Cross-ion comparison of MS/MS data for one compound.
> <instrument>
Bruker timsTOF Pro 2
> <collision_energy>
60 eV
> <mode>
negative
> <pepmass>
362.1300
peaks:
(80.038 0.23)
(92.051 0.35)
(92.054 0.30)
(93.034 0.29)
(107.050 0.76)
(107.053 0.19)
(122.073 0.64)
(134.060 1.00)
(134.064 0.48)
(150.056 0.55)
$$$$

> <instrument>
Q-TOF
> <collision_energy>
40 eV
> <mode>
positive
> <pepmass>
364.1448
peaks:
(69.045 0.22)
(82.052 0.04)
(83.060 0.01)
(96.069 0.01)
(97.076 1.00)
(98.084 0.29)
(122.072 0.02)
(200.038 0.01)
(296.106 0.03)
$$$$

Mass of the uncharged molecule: 363.1373 from 362.1300 as [M-H]-, 363.1375 from 364.1448 as [M+H]+.
{"formula": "C16H21N5O3S", "fragments": "from the [M-H]- precursor, 134.060 C8H8NO-; 122.073 C6H8N3-; 107.050 C7H7O-; 92.051 C6H6N-; 80.038 C4H4N2-", "smiles": "CNC(=O)c1ccc(S(=O)(=O)N2CCN(C)C(c3ncc[nH]3)C2)cc1"}
